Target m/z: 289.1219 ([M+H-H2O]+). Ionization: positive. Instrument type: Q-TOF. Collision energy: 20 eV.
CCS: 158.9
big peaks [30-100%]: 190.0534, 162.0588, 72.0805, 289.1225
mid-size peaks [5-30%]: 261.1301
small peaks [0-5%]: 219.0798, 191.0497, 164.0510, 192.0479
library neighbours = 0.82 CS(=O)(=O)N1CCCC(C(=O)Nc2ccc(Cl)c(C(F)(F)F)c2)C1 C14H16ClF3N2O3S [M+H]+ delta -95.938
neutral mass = 306.1249
candidate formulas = C12H22N2O5S (+0.8 ppm), C20H18O3 (-1.3 ppm), C15H18F4O2 (+2.9 ppm), C13H24ClN2O2P (-3.9 ppm), C9H21ClF2N4O3 (-6.0 ppm); 42 CHNOPSFCl formulas within 10 ppm
formula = C12H22N2O5S
smiles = CC(C)N(CC(=O)O)C(=O)C1CCN(S(C)(=O)=O)CC1
